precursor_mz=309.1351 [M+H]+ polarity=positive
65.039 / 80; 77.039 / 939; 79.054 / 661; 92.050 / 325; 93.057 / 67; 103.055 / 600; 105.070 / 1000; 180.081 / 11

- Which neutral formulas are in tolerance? C14H25FO2S2 (-0.6 ppm), C17H16N4O2 (+1.6 ppm), C10H21FN6S2 (+8.1 ppm); 35 CHNOPSFCl formulas within 10 ppm
- Formula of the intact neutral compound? C17H16N4O2
- Major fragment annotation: 105.070 C8H9+; 79.054 C6H7+; 77.039 C6H5+
- Which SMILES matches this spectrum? O=C(OCCc1ccccc1)c1cn(Cc2cccnc2)nn1
- Which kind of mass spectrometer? Bruker timsTOF Pro 2
- Which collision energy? 60 eV
- CCS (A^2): 168.7
